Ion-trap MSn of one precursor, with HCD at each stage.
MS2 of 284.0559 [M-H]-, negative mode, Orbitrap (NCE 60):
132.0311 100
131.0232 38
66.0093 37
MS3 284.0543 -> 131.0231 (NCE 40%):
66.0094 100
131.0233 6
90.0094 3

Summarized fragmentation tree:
C10H11ClN5O3- -(C5H10ClO3)-> C5HN5-
FORMULA	C10H12ClN5O3
CLASS	Nucleosides, nucleotides, and analogues > Purine nucleosides > Purine 2-deoxyribonucleosides
SMILES	OC1CC(n2cnc3c(N)nc(Cl)nc32)OC1CO
NAME	Cladribine
